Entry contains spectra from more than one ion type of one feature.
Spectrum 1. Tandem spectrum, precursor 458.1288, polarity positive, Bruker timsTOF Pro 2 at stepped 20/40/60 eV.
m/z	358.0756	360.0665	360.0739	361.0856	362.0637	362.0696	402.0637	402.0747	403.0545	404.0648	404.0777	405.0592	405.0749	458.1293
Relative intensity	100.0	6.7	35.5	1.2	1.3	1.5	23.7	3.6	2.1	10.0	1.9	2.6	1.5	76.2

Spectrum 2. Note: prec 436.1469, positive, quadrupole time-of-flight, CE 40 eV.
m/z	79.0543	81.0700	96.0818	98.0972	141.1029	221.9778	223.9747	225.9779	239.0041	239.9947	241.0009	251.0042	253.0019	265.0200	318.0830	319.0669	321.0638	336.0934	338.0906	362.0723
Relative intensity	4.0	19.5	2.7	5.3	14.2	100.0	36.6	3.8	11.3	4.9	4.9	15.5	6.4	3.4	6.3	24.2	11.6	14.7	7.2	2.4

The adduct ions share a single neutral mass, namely 435.1396 from 458.1288 as [M+Na]+, 435.1396 from 436.1469 as [M+H]+.
1. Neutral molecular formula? C21H26ClN3O3S
2. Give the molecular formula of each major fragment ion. from the [M+Na]+ precursor, 358.0756 C16H18ClN3NaOS+
3. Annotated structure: CC1CC(CNC(=O)OC(C)(C)C)CN1C(=O)c1csc(-c2ccc(Cl)cc2)n1
